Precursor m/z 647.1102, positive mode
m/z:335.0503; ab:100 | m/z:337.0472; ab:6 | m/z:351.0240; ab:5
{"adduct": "[2M+Na]+", "formula": "C13H16N2O3S2", "instrument": "Bruker timsTOF Pro 2", "collision_energy": "20 eV", "ccs": "242.3"}
